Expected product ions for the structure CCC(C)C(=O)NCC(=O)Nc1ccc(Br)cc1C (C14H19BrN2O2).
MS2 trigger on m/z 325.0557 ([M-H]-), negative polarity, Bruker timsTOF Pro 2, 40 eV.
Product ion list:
small peaks:
112.0406 [C5H6NO2-]
mid-size peaks:
140.0727 [C7H10NO2-]	222.9873 [C9H8BrN2-]	240.9984 [C9H10BrN2O-]
big peaks:
78.9190 [Br-]	183.9762 [C7H7BrN-]
CCS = 173.9
